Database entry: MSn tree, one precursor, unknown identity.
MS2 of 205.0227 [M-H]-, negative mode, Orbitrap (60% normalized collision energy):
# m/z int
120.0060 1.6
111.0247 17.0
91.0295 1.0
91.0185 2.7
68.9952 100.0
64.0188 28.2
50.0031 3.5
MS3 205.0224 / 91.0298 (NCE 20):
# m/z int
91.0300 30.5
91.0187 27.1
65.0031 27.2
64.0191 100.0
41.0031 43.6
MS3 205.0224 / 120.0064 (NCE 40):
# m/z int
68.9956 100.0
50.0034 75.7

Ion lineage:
C7H4F3N2O2-, minus C2HF3O2 gives C5H3N2-
{"formula": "C7H5F3N2O2", "smiles": "Cc1cc(C(=O)O)nc(C(F)(F)F)n1"}
